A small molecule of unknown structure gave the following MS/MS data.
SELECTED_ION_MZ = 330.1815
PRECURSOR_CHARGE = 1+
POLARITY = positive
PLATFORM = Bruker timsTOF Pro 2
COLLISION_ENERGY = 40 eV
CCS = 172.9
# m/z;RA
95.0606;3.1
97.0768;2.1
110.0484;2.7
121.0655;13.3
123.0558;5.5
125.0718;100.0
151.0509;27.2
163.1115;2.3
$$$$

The [M+H]+ assignment implies a neutral mass of 330.1815 - 1.0073 = 329.1742 Da.
Formula: C18H23N3O3, +0.9 ppm, RDBE 9 (one of 35 candidates at 10 ppm).
Observed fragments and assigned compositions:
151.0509 C7H7N2O2+, loss of C11H17NO
125.0718 C6H9N2O+, loss of C12H15NO2
123.0558 C6H7N2O+, loss of C12H17NO2
121.0655 C8H9O+, loss of C10H15N3O2; methoxybenzyl
95.0606 C5H7N2+, loss of C13H17NO3
Note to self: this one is N(CC(C)Cc1ccc(OC)cc1)C(=O)Nc1cccn(C)c1=O, C18H23N3O3.
Isomers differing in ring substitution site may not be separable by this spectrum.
